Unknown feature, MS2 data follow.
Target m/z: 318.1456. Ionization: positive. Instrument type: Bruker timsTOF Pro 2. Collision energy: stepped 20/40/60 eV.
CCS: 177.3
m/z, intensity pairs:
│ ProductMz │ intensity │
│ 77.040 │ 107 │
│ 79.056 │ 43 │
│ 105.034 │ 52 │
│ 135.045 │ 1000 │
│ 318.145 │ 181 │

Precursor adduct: [M+H]+
Which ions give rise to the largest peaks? 135.045 C8H7O2+; 105.034 C7H5O+; 79.056 C6H7+; 77.040 C6H5+
Based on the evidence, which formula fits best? C16H19N3O4
Calc. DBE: 9
Report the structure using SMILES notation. Cc1nnc(C2CN(Cc3cccc4c3OCO4)CC(C)O2)o1
